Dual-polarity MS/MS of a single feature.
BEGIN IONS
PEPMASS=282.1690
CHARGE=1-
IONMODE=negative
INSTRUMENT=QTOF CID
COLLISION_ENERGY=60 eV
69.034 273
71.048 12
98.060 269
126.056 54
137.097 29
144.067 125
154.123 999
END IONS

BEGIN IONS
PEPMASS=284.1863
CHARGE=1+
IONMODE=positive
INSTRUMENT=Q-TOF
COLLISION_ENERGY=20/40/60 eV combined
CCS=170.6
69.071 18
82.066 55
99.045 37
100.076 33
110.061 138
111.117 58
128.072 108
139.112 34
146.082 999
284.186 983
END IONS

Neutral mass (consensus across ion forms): 283.1763 from 282.1690 as [M-H]-, 283.1790 from 284.1863 as [M+H]+
Q: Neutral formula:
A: C15H25NO4
Q: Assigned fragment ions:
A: from the [M-H]- precursor, 154.123 C9H16NO-; 144.067 C6H10NO3-; 126.056 C6H8NO2-; 98.060 C5H8NO-; 69.034 C4H5O-
Q: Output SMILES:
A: O=C(CC1CCCCCC1)N1CCC(O)(C(=O)O)CC1
